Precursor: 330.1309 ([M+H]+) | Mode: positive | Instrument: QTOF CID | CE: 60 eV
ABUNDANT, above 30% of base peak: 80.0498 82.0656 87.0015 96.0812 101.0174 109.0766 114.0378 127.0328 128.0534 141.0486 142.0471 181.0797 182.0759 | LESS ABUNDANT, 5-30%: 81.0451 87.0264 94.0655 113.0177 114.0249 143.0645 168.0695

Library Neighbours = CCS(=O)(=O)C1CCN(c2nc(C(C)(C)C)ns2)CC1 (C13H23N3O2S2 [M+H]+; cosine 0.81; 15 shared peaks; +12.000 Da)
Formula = C14H23N3O2S2
Precursor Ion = C14H24N3O2S2+
Rdbe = 5
Smiles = CCS(=O)(=O)C1CCN(c2nc(C3CCCC3)ns2)CC1
